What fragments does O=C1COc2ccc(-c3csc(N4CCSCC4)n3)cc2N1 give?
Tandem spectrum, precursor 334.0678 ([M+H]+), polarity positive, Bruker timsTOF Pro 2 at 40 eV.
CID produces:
149.0064	0.12
205.0199	0.17
206.0273	0.31
219.0230	0.15
246.0350	0.35
246.0705	0.31
260.0497	0.63
273.0575	0.16
274.0649	0.81
306.0373	0.48
306.0740	0.18
334.0695	1.00
